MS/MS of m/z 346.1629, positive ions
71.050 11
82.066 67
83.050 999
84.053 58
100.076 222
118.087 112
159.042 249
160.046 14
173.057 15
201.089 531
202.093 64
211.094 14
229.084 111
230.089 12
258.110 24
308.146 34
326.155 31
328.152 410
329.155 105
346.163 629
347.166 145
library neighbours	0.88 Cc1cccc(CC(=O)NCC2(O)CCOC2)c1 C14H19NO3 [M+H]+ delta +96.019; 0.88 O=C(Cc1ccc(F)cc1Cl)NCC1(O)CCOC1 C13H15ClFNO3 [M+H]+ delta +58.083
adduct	[M+H]+
candidate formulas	C17H22F3NO3 (+1.3 ppm), C20H24FNOS (-1.9 ppm), C19H23NO5 (-5.8 ppm), C15H22ClF2N5 (+7.1 ppm), C12H20F5N5O (-9.2 ppm); 52 CHNOPSFCl formulas within 10 ppm
formula	C17H22F3NO3
fragments	328.152 C17H21F3NO2+; 201.089 C11H12F3+; 159.042 C8H6F3+; 100.076 C5H10NO+; 83.050 C5H7O+
groups	amide, alcohol, benzene ring, trifluoromethyl
smiles	c1(CC(CC)C(=O)NCC2(O)CCOC2)ccc(C(F)(F)F)cc1
instrument	Bruker timsTOF Pro 2
collision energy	20 eV
ccs	175.5
